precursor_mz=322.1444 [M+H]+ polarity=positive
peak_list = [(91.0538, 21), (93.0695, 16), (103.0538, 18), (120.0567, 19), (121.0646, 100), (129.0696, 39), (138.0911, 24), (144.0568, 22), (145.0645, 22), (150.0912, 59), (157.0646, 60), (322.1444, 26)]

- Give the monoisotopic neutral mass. 321.1365
- Which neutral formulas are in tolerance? C13H19N7OS (-0.2 ppm), C17H20FNO4 (-1.6 ppm), C20H19NO3 (+2.0 ppm), C8H19F4N7S (+3.9 ppm); 19 CHNOPSFCl formulas within 5 ppm
- Neutral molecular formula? C20H19NO3
- Assign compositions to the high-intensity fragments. 157.0646 C11H9O+; 150.0912 C9H12NO+; 145.0645 C10H9O+; 144.0568 C10H8O+; 138.0911 C8H12NO+; 129.0696 C10H9+; 121.0646 C8H9O+; 91.0538 C7H7+
- Unsaturation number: 12
- In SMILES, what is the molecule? O=C(COc1ccc2ccccc2c1)NCCc1cccc(O)c1
- Instrument: Orbitrap ID-X
- Which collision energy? stepped or merged NCE 20/30/60
